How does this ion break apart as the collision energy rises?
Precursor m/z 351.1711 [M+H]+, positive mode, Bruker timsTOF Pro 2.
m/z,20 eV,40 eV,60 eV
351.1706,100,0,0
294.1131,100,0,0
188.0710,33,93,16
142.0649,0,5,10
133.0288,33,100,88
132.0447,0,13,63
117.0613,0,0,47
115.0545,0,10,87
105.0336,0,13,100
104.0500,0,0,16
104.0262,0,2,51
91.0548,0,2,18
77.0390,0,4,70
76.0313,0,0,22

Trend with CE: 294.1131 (C18H16NO3+) dominant early, 105.0336 (C7H5O+) dominant late.
Question: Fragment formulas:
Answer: 294.1131 C18H16NO3+; 188.0710 C11H10NO2+; 142.0649 C10H8N+; 133.0288 C8H5O2+; 132.0447 C8H6NO+; 115.0545 C9H7+; 105.0336 C7H5O+; 104.0500 C7H6N+
Question: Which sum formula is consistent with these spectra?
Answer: C21H22N2O3
Question: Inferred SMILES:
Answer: O=C(NC1CC1)c1cccc(C(=O)N2CCc3cccc(OC)c3C2)c1
Question: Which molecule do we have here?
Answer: N-cyclopropyl-3-(8-methoxy-1,2,3,4-tetrahydroisoquinoline-2-carbonyl)benzamide
